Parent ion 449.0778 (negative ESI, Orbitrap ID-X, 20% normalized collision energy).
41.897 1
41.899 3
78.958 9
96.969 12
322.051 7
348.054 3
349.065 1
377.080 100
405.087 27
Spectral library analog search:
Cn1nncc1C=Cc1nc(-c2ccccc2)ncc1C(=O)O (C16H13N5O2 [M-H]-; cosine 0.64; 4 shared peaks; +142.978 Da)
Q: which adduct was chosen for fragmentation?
[M-H]-
What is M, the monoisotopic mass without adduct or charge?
450.0853
Formulas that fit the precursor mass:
C17H16FN6O6P (-0.5 ppm), C23H15FN2O7 (-2.8 ppm), C17H23ClN2O8S (-2.9 ppm); 187 CHNOPSFCl formulas within 5 ppm
Formula:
C17H16FN6O6P
Proposed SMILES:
Cn1nnc(-c2ccc(-c3ccc(N4CC(COP(=O)(O)O)OC4=O)cc3F)cn2)n1
Which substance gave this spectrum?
Tedizolid phosphate
